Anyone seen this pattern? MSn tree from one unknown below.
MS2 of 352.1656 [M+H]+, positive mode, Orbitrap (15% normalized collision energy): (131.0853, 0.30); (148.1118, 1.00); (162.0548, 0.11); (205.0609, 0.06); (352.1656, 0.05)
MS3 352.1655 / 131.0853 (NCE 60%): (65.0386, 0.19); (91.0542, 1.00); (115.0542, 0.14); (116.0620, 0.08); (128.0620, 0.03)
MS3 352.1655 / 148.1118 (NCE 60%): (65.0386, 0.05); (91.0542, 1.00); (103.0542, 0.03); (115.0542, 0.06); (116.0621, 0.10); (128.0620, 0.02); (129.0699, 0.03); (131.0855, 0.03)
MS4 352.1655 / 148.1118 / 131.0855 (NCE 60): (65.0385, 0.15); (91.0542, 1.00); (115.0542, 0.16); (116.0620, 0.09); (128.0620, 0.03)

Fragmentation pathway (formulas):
C20H22N3O3+, minus C10H11N3O3 gives C10H11+
C20H22N3O3+, minus C10H8N2O3 gives C10H14N+, minus H3N gives C10H11+
Q: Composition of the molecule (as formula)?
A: C20H21N3O3
Q: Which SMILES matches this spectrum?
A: Cn1c(=O)oc2ccc(CNC(=O)NCC3CC3c3ccccc3)cc21
